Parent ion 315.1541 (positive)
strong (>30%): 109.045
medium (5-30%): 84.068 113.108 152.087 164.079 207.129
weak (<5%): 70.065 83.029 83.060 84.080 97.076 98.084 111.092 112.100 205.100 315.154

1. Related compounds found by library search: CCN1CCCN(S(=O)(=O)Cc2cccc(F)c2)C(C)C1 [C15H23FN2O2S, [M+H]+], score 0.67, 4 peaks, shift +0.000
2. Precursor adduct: [M+H]+
3. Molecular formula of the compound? C15H23FN2O2S
4. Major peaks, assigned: 207.129 C12H16FN2+, 152.087 C9H11FN+, 113.108 C6H13N2+, 111.092 C6H11N2+, 109.045 C7H6F+, 84.068 C4H8N2+, 83.060 C4H7N2+, 70.065 C4H8N+
5. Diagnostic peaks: 109.045 = fluorobenzyl
6. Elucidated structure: CCS(=O)(=O)CCN1CCN(Cc2ccccc2F)CC1
7. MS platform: Bruker timsTOF Pro 2
8. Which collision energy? 40 eV
9. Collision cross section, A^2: 164.5
